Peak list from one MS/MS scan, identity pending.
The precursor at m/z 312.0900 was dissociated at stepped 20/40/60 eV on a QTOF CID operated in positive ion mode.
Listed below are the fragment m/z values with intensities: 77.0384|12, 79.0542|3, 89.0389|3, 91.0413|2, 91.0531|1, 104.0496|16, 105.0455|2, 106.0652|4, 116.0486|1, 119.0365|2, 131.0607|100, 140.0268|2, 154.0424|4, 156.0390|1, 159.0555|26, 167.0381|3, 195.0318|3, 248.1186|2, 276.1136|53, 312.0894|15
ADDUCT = [M+H-H2O]+
NEUTRAL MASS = 329.0931
PRECURSOR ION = C17H15ClN3O+
FRAGMENTS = 276.1136 C17H14N3O+; 159.0555 C9H7N2O+; 131.0607 C8H7N2+; 104.0496 C7H6N+; 77.0384 C6H5+
NEUTRAL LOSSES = ClH (hydrogen chloride) to 276.1136
DIAGNOSTIC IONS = 77.0384 = phenyl
FORMULA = C17H16ClN3O2
RDBE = 11
GROUPS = alcohol, aniline nitrogen, benzene ring, aryl chloride
NAME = [4-chloro-3-({[5-(2-methylphenyl)-1,3,4-oxadiazol-2-yl]methyl}amino)phenyl]methanol
SMILES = Cc1ccccc1-c1nnc(CNc2cc(CO)ccc2Cl)o1
